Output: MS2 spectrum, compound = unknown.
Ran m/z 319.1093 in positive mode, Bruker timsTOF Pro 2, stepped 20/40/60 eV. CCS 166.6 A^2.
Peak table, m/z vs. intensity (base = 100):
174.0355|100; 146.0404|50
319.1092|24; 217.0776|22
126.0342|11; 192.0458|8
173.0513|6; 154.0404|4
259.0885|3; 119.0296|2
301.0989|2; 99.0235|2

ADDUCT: [M+H]+
PRECURSOR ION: C16H16FN2O4+
FORMULA: C16H15FN2O4
RDBE: 10
GROUPS: carboxylic acid; amide; benzene ring; pyridine; morpholine; aryl fluoride
SMILES: O=C(O)CC1COCCN1C(=O)c1cc(F)cc2cccnc12
NAME: 2-[4-(6-fluoroquinoline-8-carbonyl)morpholin-3-yl]acetic acid
